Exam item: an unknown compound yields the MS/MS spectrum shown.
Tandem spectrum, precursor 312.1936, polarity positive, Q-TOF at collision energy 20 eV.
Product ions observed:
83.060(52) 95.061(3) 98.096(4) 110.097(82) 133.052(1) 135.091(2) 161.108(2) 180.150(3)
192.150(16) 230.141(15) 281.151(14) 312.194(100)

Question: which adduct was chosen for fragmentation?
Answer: [M+H]+
Question: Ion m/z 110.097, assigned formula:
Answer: C7H12N+
Question: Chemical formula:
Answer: C16H21N7
Question: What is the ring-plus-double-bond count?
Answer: 10
Question: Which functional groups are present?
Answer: tertiary amine; nitrile; piperidine; imidazole
Question: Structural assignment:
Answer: CN1CCCC(CNc2nccnc2C#N)C1c1cncn1C
